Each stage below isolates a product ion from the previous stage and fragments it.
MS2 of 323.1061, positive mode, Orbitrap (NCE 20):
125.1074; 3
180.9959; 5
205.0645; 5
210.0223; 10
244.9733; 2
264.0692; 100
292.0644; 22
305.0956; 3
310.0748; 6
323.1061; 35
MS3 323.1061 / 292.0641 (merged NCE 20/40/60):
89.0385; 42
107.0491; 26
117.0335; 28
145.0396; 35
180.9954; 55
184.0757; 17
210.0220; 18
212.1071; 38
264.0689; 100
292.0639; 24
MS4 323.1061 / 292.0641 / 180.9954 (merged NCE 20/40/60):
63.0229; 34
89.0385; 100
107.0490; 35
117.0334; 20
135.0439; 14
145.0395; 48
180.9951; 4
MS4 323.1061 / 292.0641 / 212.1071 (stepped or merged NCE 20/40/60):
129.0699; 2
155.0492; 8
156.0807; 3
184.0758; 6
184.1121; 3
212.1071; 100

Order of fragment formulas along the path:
C15H19N2O4S+, minus CH5N gives C14H14NO4S+, minus C6H9NO gives C8H5O3S+
Ion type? [M+H]+. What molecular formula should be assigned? C15H18N2O4S. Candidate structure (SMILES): CNC(=O)C1CCCN(S(=O)(=O)c2cccc3ccoc23)C1.
